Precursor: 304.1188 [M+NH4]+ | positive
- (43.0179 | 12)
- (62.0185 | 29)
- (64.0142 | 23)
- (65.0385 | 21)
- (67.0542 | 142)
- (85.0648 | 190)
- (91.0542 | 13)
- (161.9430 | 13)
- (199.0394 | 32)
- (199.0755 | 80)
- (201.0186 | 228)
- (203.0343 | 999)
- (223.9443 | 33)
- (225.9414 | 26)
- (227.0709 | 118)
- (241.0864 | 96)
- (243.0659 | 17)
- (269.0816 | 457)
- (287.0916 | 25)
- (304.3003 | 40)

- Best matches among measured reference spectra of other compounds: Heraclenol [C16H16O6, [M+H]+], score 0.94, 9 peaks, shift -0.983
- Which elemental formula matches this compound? C16H14O5
- What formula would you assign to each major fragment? 269.0816 C16H13O4+, 241.0864 C15H13O3+, 227.0709 C14H11O3+, 203.0343 C11H7O4+, 201.0186 C11H5O4+, 199.0394 C12H7O3+, 85.0648 C5H9O+, 67.0542 C5H7+
- Class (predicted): Furanocoumarins
- What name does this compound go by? Heraclenin
- Can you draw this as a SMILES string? CC1(C)OC1COc1c2occc2cc2ccc(=O)oc12
- From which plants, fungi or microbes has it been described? Prangos uloptera, Ammi majus, Stauranthus perforatus and others
- Instrument: Orbitrap ID-X
- Energy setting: 20% (normalized)
